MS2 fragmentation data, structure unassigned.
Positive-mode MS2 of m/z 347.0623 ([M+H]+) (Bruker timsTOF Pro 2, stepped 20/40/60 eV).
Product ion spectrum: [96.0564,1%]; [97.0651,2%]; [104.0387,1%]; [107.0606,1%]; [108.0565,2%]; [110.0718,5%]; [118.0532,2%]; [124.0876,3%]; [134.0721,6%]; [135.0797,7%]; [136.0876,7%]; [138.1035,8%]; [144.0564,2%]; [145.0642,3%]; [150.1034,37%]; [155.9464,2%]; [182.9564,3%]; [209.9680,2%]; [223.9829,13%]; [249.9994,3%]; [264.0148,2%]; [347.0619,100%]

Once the [M+H]+ adduct is accounted for, M = 347.0623 - 1.0073 = 346.0550 Da.
Allowing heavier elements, C14H15BrN6 fits at +2.5 ppm (RDBE 10).
Taking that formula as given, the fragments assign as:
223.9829 C8H7BrN3+, loss of C6H9N3
150.1034 C8H12N3+, loss of C6H4BrN3
138.1035 C7H12N3+, loss of C7H4BrN3
136.0876 C7H10N3+, loss of C7H6BrN3
135.0797 C7H9N3+, loss of C7H7BrN3
Explained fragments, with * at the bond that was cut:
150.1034 *CCCC(C*)c1nncn1C
This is 5-bromo-2-[3-(4-methyl-4H-1,2,4-triazol-3-yl)piperidin-1-yl]pyridine-3-carbonitrile (C14H15BrN6): Cn1cnnc1C1CCCN(c2ncc(Br)cc2C#N)C1
